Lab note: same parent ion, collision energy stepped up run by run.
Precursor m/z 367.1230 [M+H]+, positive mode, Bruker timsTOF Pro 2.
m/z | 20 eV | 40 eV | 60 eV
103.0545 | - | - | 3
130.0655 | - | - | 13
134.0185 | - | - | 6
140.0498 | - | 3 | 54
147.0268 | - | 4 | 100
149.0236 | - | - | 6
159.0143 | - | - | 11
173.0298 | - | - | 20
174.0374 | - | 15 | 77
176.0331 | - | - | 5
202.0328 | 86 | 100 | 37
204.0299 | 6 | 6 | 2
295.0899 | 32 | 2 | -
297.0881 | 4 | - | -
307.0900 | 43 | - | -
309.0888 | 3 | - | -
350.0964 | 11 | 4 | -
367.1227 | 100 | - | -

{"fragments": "350.0964 C19H16N3O2S+, 307.0900 C18H15N2OS+, 295.0899 C17H15N2OS+, 202.0328 C11H8NOS+, 174.0374 C10H8NS+, 173.0298 C10H7NS+, 159.0143 C9H5NS+", "formula": "C19H18N4O2S", "smiles": "Cc1nc(-c2cccs2)ccc1C(=O)Nc1ccc(CNC(N)=O)cc1"}
